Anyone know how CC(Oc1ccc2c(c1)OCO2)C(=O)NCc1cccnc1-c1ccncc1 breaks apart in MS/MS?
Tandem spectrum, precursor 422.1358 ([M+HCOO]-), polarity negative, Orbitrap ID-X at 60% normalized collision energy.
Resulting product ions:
| m/z | rel. int. |
|---|---|
| 41.9981 | 8 |
| 44.9977 | 99 |
| 93.0340 | 4 |
| 108.0211 | 44 |
| 109.0289 | 37 |
| 137.0237 | 54 |
| 155.0607 | 100 |
| 199.0508 | 5 |
